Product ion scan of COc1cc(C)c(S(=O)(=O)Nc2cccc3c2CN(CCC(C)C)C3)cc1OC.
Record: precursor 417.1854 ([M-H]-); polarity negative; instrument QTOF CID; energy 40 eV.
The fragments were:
136.0527 71 C8H8O2-
151.0399 518
199.0067 304 C8H7O4S-
200.0145 77
200.1307 103
203.1547 77 C13H19N2-
215.0379 70 C9H11O4S-
217.1340 378
323.1762 999
338.1996 233
387.1397 119 C20H23N2O4S-
417.1843 530 C22H29N2O4S-
CCS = 206.4
